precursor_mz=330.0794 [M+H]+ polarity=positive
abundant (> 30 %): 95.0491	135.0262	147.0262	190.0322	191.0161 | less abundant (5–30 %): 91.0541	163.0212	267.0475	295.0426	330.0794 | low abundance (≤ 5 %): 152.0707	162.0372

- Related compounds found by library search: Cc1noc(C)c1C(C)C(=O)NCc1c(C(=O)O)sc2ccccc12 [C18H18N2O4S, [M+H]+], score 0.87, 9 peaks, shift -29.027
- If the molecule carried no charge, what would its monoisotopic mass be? 329.0722
- Assigned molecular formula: C17H15NO4S
- Which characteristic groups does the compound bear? carboxylic acid; amide; benzene ring; furan; thiophene
- Structure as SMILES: Cc1ccc(CC(=O)NCc2c(C(=O)O)sc3ccccc23)o1
- Which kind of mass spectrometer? Orbitrap ID-X
- Energy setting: stepped or merged NCE 15/20/60
